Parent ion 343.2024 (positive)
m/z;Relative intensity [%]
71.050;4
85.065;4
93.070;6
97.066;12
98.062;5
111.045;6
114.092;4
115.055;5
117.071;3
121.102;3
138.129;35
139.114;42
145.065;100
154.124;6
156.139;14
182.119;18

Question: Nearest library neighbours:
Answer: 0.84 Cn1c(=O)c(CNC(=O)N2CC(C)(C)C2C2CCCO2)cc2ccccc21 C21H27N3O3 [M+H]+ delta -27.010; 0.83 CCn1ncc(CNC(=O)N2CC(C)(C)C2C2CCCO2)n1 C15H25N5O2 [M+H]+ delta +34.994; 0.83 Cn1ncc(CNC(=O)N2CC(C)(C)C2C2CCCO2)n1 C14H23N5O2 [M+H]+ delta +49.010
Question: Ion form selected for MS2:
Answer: [M+H]+
Question: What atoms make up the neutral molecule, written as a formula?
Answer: C20H26N2O3
Question: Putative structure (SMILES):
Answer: Cc1oc2ccccc2c1CNC(=O)N1CC(C)(C)C1C1CCCO1
Question: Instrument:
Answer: Bruker timsTOF Pro 2
Question: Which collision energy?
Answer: 40 eV
Question: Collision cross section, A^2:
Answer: 185.5
